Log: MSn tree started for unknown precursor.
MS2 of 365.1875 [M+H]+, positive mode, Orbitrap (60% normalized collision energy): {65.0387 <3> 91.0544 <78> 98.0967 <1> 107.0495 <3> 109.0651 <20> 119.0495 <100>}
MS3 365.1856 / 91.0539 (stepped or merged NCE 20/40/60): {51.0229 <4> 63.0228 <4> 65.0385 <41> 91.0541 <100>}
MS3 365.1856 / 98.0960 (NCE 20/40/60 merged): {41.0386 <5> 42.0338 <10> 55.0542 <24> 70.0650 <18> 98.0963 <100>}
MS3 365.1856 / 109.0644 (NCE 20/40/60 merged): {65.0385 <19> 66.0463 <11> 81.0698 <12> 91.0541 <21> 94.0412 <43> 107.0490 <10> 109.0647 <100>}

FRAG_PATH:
C22H25N2O3+, minus C15H18N2O3 gives C7H7+
C22H25N2O3+, minus C16H13NO3 gives C6H12N+
C22H25N2O3+, minus C15H16N2O2 gives C7H9O+
Question: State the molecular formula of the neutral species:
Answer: C22H24N2O3
Question: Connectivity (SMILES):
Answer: C1CN(C(=O)C2COc3ccccc32)CCC1NC(=O)c1ccccc1C
